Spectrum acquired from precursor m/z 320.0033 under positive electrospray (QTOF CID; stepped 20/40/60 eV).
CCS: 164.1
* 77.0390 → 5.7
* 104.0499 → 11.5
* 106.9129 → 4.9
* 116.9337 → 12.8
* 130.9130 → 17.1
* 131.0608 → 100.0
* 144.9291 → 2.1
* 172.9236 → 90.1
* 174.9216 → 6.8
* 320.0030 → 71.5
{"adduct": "[M+H]+", "formula": "C13H10BrN3O2", "fragments": "172.9236 C5H2BrO2+, 131.0608 C8H7N2+, 116.9337 C3H2Br+, 77.0390 C6H5+", "rdbe": "10", "smiles": "O=C(NCc1nc2ccccc2[nH]1)c1ccoc1Br"}
